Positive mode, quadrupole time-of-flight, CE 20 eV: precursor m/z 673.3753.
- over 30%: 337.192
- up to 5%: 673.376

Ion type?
[2M+H]+
Top-ranked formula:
C21H24N2O2
Assign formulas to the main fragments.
337.192 C21H25N2O2+
